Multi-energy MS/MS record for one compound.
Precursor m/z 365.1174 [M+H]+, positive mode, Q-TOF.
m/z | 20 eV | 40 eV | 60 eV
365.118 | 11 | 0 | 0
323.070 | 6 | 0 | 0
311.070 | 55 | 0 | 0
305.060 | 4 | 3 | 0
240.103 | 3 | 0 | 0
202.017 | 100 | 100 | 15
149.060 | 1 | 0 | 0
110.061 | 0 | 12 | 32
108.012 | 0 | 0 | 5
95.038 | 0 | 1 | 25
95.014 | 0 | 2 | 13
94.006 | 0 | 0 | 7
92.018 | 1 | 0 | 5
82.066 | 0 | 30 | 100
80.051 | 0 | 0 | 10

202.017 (C7H8NO4S+) is most intense at low collision energy but is overtaken by 82.066 (C5H8N+) at high collision energy.
Empirical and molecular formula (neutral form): C17H20N2O5S. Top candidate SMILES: O=C(Nc1ccccc1OCC1CC1)c1coc(S(=O)(=O)N(C)C)c1.
